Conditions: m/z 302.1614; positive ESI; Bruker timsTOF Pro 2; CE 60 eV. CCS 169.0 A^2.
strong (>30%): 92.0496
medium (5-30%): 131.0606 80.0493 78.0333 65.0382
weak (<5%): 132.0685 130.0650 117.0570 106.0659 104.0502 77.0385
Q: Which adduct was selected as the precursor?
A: [M+H]+
Q: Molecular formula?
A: C15H19N5O2
Q: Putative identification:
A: 5-methyl-4-{1-[(pyridin-2-yl)methyl]-1H-1,2,3-triazole-4-carbonyl}-1,4-oxazepane
Q: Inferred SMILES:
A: CC1CCOCCN1C(=O)c1cn(Cc2ccccn2)nn1
